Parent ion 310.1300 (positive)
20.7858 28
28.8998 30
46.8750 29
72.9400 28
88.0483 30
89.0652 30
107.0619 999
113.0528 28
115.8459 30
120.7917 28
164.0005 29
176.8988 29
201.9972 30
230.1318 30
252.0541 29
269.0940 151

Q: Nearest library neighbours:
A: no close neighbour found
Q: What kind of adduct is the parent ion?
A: [M+H]+
Q: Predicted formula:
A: C16H15N5O2
Q: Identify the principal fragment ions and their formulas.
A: 269.0940 C13H11N5O2+, 107.0619 C6H7N2+
Q: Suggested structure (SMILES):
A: C=CCC(NC(=O)c1ccc2n[nH]c(=O)n2c1)c1ccncc1
Q: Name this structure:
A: 3-oxo-N-[1-(pyridin-4-yl)but-3-en-1-yl]-2H,3H-[1,2,4]triazolo[4,3-a]pyridine-6-carboxamide
Q: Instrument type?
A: Bruker timsTOF Pro 2
Q: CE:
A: 40 eV
Q: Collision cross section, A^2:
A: 208.2
